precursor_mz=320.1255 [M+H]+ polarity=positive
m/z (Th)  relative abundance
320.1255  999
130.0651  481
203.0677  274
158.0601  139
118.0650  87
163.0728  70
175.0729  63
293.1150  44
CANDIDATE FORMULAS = C16H13N7O (+0.2 ppm), C18H16F3NO (-0.5 ppm), C14H22ClNO5 (-1.3 ppm), C15H17N3O5 (+4.4 ppm); 26 CHNOPSFCl formulas within 5 ppm
FORMULA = C16H13N7O
FRAGMENTS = 203.0677 C8H7N6O+, 163.0728 C6H7N6+, 158.0601 C10H8NO+, 130.0651 C9H8N+, 118.0650 C8H8N+
RDBE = 14
GROUPS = amide, benzene ring, indole, pyrimidine
SMILES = O=C(Cn1ccc2ccccc21)Nc1cc(-n2cncn2)ncn1
INSTRUMENT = Orbitrap ID-X
COLLISION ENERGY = NCE 20%
